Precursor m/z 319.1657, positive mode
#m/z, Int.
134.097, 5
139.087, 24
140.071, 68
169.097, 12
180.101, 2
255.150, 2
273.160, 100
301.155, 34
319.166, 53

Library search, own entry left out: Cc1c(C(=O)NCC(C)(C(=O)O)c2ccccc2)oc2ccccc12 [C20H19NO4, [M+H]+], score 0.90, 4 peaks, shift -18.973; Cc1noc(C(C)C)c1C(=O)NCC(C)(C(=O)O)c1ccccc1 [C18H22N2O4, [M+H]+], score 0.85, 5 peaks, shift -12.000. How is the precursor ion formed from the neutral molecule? [M+H]+. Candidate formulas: C17H22N2O4 (+1.5 ppm), C13H26F3O3P (+4.0 ppm), C16H27ClO4 (-4.3 ppm), C7H24Cl2N10 (+6.8 ppm); 34 CHNOPSFCl formulas within 10 ppm. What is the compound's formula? C17H22N2O4. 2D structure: CN1CCC(C(=O)NCC(C)(C(=O)O)c2ccccc2)CC1=O. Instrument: Bruker timsTOF Pro 2. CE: 20 eV. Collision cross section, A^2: 170.8.
